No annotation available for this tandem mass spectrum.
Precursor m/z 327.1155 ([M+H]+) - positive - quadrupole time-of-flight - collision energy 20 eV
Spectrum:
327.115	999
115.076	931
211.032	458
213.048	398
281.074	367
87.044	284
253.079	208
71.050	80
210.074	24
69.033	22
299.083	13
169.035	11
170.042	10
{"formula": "C15H16F2N2O4", "groups": "methoxy, benzene ring, aryl fluoride", "smiles": "CCOC1(c2nnc(-c3c(F)ccc(OC)c3F)o2)CCOC1"}
